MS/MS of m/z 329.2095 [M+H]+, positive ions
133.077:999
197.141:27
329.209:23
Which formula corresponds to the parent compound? C17H24N6O. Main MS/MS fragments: 133.077 C8H9N2+. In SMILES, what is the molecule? Cc1c(CNC2CCCCC2n2cc(CO)nn2)cc(C#N)n1C. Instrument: Bruker timsTOF Pro 2. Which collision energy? 20 eV. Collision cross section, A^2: 186.1.
